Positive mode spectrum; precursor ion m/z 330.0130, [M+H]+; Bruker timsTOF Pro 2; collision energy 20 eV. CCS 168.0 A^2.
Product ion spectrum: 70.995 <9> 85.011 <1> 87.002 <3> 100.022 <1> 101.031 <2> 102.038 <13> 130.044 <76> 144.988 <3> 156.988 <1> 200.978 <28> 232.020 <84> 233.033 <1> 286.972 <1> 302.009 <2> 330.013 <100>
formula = C12H12ClN3O2S2
smiles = CN(Cc1csnn1)C1CS(=O)(=O)c2ccc(Cl)cc21
name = 5-chloro-3-{methyl[(1,2,3-thiadiazol-4-yl)methyl]amino}-2,3-dihydro-1lambda6-benzothiophene-1,1-dione
